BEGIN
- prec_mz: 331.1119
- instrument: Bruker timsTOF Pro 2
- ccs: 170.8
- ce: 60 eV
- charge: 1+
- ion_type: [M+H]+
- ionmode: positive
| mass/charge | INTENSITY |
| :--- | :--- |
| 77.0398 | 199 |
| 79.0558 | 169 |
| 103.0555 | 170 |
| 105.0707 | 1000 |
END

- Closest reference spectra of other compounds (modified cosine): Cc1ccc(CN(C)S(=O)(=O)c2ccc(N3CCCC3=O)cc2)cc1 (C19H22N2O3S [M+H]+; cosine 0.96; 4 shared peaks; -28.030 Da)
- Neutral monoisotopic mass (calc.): 330.1038
- Which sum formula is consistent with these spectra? C17H18N2O3S
- Main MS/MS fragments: 105.0707 C8H9+, 103.0555 C8H7+, 79.0558 C6H7+, 77.0398 C6H5+
- Telltale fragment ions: 77.0398 = phenyl
- SMILES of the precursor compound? c12ccccc1onc2CS(=O)(=O)N(C)Cc1ccccc1C
